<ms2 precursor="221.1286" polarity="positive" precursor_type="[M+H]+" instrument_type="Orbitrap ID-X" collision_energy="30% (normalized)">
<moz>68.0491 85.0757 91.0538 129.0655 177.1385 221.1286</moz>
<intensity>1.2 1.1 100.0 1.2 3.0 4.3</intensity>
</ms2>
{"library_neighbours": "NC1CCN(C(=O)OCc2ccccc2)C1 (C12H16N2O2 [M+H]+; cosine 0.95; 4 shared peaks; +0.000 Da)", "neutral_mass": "220.1212", "formula": "C12H16N2O2", "fragments": "177.1385 C11H17N2+, 91.0538 C7H7+", "smiles": "O=C(NC1CCNC1)OCc1ccccc1", "name": "(S)-3-N-Cbz-aminopyrrolidine"}
